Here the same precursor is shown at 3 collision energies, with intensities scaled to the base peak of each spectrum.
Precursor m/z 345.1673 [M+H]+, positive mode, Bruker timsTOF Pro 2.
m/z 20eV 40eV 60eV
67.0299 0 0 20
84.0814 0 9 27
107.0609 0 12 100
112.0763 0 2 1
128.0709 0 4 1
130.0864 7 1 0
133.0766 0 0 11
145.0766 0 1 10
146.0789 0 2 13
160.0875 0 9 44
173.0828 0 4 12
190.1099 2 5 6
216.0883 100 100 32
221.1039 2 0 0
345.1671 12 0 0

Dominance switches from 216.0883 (C10H10N5O+) to 107.0609 (C6H7N2+) across the collision energy range.
Major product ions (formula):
216.0883 C10H10N5O+, 173.0828 C9H9N4+, 107.0609 C6H7N2+, 84.0814 C5H10N+, 67.0299 C3H3N2+
Anyone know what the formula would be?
C16H20N6O3
Please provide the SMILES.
Cc1cc(C)nc(-n2nccc2NC(=O)N2CCC(C)(C(=O)O)C2)n1
Give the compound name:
1-{[1-(4,6-dimethylpyrimidin-2-yl)-1H-pyrazol-5-yl]carbamoyl}-3-methylpyrrolidine-3-carboxylic acid
